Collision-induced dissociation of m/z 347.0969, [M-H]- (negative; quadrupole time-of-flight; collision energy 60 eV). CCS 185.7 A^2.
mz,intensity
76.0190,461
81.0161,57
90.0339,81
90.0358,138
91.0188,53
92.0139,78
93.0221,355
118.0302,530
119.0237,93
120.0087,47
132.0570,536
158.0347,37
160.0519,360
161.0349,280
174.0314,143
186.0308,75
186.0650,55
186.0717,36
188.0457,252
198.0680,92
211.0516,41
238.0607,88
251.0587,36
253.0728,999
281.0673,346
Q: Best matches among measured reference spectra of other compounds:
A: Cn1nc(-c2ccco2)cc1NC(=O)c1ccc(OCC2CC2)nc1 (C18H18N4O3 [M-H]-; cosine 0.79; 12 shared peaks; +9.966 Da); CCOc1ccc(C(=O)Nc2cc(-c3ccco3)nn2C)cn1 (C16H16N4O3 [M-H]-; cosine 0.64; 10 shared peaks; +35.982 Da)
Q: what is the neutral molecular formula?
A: C16H14F2N4O3
Q: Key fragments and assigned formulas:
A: 253.0728 C13H9N4O2-, 132.0570 C7H6N3-, 118.0302 C7H4NO-
Q: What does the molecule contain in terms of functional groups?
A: amide; pyridine; furan; pyrazole
Q: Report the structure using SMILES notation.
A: Cn1nc(-c2ccco2)cc1NC(=O)c1ccc(OCC(F)F)nc1
